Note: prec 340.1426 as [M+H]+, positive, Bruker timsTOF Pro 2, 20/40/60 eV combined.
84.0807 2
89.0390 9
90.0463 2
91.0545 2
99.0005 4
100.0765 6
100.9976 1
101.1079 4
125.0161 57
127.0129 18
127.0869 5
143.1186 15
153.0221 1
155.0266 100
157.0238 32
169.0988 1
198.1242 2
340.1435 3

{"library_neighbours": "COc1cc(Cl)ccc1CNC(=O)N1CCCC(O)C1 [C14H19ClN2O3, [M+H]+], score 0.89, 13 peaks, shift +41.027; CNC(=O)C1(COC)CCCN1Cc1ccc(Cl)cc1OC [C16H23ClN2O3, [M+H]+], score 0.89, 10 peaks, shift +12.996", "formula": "C16H22ClN3O3", "fragments": "155.0266 C8H8ClO+, 143.1186 C7H15N2O+, 127.0869 C6H11N2O+, 125.0161 C7H6Cl+, 101.1079 C5H13N2+, 100.0765 C5H10NO+, 99.0005 C5H4Cl+, 89.0390 C7H5+", "smiles": "Clc1ccc(CNC(=O)N2CCCN(C(C)=O)CC2)c(OC)c1"}
